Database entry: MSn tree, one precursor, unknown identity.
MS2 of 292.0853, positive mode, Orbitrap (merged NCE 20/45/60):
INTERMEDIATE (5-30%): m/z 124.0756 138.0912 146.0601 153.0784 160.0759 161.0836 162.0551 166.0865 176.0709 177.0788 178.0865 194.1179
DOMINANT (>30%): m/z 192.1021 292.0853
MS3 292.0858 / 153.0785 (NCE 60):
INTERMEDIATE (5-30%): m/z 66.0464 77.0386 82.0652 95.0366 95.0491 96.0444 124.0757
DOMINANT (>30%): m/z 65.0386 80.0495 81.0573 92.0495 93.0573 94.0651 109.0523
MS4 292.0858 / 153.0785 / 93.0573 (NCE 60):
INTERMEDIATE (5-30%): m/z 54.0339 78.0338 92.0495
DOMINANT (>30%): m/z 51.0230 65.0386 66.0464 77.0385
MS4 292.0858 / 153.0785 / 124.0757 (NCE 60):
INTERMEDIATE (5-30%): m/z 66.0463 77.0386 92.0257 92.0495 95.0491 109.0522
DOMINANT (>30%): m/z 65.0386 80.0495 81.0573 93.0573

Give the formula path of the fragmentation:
C11H18NO6S+, minus C3H7O4S gives C8H11NO2+, minus C2H4O2 gives C6H7N+
C11H18NO6S+, minus C3H7O4S gives C8H11NO2+, minus CHO gives C7H10NO+
Adduct	[M+H]+
Formula	C11H17NO6S
Smiles	c1c(OC)cc(NCC(O)CS(=O)(=O)O)cc1OC
